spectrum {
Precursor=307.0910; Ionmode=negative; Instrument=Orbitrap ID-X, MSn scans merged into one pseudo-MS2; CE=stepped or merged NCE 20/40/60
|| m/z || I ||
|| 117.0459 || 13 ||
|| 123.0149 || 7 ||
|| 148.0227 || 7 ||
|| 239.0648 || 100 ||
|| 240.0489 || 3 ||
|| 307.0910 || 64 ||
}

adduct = [M-H]-
formula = C18H16N2OS
groups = amide, benzene ring, thiazole
smiles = Cc1ccc2sc(-c3ccc(NC(=O)C4CC4)cc3)nc2c1
